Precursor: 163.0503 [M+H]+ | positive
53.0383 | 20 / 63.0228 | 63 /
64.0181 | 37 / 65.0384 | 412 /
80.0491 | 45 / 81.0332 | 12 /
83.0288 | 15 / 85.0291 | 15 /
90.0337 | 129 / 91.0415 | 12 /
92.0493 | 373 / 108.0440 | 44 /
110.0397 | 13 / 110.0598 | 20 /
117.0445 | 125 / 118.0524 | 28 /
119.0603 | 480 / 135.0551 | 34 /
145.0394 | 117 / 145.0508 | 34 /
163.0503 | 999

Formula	C8H6N2O2
Groups	carboxylic acid; benzene ring; pyrazole
Smiles	c1cc(C(=O)O)cc2[nH]ncc12
Name	1H-Indazole-6-carboxylic acid
Instrument	Orbitrap ID-X, MSn scans merged into one pseudo-MS2
Collision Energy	stepped or merged NCE 20/40/45/60
